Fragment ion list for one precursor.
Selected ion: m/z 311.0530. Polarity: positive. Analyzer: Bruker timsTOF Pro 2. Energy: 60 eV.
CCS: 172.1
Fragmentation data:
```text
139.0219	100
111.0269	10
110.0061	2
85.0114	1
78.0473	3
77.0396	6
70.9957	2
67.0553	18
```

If [M+H]+ is correct, the neutral compound is 311.0530 - 1.0073 = 310.0457 Da.
For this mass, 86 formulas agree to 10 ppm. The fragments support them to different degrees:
C10H15FN2O4S2 0.0 ppm, 100%
C7H11ClF4N4O3 +0.5 ppm, 100%
C13H14N2O3S2 +3.7 ppm, 100%
C11H11FN6S2 -4.3 ppm, 100%
C9H14N2O8S -4.4 ppm, 100%
Fragment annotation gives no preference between C13H14N2O3S2 and C11H11FN6S2; C13H14N2O3S2 is the formula (+3.7 ppm, RDBE 8).
Breaking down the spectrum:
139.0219 C7H7OS+, loss of C6H8N2O2S
111.0269 C6H7S+, loss of C7H8N2O3S
Correct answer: Cc1cc(C(=O)NCc2nc(C(=O)O)c(C)s2)sc1C with formula C13H14N2O3S2
